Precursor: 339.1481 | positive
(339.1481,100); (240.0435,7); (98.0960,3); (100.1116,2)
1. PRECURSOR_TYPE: [M+H]+
2. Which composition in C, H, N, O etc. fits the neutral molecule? C15H22N4O3S
3. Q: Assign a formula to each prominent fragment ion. 240.0435 C9H10N3O3S+, 98.0960 C6H12N+
4. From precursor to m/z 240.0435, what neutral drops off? C6H13N
5. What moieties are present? sulfonamide, piperidine
6. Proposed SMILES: Cc1nnc(-c2c(C)[nH]c(C)c2S(=O)(=O)N2CCCC(C)C2)o1
7. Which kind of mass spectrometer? Orbitrap ID-X
8. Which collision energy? NCE 20%
